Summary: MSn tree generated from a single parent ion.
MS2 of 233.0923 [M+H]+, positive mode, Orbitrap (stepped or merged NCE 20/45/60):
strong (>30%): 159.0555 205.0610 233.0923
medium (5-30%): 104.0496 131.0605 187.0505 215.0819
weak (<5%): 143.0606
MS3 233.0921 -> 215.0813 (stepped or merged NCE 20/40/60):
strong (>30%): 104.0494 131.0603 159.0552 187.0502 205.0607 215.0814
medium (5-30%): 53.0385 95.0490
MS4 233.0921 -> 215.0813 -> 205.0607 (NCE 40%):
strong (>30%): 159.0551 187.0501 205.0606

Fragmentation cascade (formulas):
C12H13N2O3+ -(H2O)-> C12H11N2O2+
1. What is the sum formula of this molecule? C12H12N2O3
2. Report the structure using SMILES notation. CCn1cc(C(=O)O)c(=O)c2ccc(C)nc21
3. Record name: nalidixic acid
